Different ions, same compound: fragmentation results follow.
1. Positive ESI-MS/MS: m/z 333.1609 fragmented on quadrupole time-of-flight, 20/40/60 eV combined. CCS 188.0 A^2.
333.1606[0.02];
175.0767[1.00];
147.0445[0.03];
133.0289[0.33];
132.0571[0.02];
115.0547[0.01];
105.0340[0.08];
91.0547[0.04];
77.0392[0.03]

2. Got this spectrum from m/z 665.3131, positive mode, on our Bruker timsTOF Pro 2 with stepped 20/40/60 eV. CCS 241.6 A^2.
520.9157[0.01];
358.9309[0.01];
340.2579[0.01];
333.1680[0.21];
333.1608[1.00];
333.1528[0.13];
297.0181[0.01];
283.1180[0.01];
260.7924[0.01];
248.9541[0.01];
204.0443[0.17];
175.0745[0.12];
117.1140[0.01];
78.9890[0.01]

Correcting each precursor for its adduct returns 332.1536 from 333.1609 as [M+H]+; 332.1529 from 665.3131 as [2M+H]+.
1. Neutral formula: C21H20N2O2
2. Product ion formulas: from the [M+H]+ precursor, 175.0767 C11H11O2+; 133.0289 C8H5O2+; 105.0340 C7H5O+; 91.0547 C7H7+
3. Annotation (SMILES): CC1(C)COc2c(C(=O)NC3(c4cccc(C#N)c4)CC3)cccc21
